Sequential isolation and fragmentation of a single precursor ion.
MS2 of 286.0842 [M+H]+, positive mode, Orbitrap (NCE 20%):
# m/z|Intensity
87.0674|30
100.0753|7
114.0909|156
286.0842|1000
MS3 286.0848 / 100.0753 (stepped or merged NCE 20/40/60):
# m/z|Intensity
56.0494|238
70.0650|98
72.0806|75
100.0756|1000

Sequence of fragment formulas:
C13H17ClNO4+, minus C8H7ClO3 gives C5H10NO+
Q: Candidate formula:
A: C13H16ClNO4
Q: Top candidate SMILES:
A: O=C(O)c1ccc(OCCN2CCOCC2)c(Cl)c1
